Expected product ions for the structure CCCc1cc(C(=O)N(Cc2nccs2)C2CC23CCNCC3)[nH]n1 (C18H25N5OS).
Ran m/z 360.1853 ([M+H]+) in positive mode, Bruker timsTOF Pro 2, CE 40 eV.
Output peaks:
**INTENSE [above 30% of base peak]** 137.0715
**MODERATE [5-30%]** 98.0063	110.0967	122.0967	127.0328	234.0701
**FAINT [below 5%]** 96.0812	251.0965
Collision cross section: 188.8
